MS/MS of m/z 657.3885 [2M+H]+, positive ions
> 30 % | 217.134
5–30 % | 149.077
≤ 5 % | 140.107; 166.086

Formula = C18H24N4O2
Precursor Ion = C36H49N8O4+
Groups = lactam; aniline nitrogen; benzene ring
Smiles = CC(C)c1noc(C(C)Nc2cccc(N3CCCCC3=O)c2)n1
Instrument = Bruker timsTOF Pro 2
Collision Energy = 60 eV
Ccs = 250.6
